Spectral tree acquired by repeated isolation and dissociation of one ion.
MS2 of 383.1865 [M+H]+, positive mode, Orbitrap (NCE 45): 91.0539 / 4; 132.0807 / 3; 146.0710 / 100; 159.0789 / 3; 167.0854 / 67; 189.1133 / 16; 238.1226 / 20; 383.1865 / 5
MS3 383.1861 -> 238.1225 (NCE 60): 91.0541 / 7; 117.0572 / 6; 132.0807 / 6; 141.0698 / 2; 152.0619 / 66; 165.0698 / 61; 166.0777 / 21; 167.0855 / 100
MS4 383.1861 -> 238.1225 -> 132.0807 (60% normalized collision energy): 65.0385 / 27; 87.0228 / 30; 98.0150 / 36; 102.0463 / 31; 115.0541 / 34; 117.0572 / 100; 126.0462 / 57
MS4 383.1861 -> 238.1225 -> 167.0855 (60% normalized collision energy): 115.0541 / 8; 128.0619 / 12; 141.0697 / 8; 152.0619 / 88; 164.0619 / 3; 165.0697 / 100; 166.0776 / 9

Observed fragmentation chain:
C24H23N4O+ -(C8H7N3)-> C16H16NO+ -(C7H6O)-> C9H10N+
C24H23N4O+ -(C8H7N3)-> C16H16NO+ -(C3H5NO)-> C13H11+
formula	C24H22N4O
smiles	O=C(NCCn1cc(-c2cccnc2)cn1)C(c1ccccc1)c1ccccc1
